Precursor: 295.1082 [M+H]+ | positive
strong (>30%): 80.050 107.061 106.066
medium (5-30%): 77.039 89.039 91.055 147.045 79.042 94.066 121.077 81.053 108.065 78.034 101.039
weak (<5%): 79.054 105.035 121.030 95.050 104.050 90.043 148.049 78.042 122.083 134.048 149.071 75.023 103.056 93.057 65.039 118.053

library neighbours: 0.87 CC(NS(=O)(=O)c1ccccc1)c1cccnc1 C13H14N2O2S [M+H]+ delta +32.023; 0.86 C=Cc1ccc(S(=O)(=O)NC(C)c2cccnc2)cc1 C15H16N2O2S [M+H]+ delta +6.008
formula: C17H14N2O3
fragments: 107.061 C6H7N2+, 106.066 C7H8N+, 89.039 C7H5+, 80.050 C5H6N+, 77.039 C6H5+
diagnostic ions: 77.039 = phenyl
groups: amide; benzene ring; pyridine
smiles: CC(NC(=O)c1cc(=O)c2ccccc2o1)c1ccncc1
instrument: Bruker timsTOF Pro 2
collision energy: 60 eV
ccs: 179.0
